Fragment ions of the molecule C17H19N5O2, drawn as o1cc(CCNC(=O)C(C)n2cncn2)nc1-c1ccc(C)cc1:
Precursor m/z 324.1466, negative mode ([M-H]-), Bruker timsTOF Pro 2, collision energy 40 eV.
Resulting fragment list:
Big peaks (30-100%):
68.025 [C2H2N3-]
Mid-size peaks (5-30%):
68.028 [C4H4O-], 94.041 [C4H4N3-]
Small peaks (0-5%):
132.057, 227.084 [C13H11N2O2-]
